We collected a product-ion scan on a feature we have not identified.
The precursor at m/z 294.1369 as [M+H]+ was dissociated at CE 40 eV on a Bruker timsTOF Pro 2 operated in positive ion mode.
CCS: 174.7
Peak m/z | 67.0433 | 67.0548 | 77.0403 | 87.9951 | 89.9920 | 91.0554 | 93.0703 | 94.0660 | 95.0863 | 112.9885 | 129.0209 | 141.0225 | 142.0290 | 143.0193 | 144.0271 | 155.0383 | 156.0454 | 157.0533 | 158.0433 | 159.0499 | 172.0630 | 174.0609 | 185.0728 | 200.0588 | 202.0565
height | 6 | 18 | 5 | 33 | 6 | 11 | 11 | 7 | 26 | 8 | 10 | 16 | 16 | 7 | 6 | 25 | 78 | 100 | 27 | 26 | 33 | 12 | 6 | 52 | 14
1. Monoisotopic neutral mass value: 293.1295
2. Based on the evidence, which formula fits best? C15H20ClN3O
3. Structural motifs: amide; pyrimidine; aryl chloride
4. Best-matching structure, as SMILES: CC(C)c1ncc(Cl)c(C(=O)NC(C2CC2)C2CC2)n1
